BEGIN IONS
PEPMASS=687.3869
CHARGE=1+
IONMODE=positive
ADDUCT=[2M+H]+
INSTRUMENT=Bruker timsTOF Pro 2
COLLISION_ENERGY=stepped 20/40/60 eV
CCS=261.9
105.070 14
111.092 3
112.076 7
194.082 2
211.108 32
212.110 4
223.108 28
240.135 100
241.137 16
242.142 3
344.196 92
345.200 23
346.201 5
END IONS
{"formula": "C19H25N3O3", "rdbe": "9", "smiles": "CC(c1ccccc1)N1CC(C(=O)N2CCCC(C(N)=O)C2)CC1=O"}
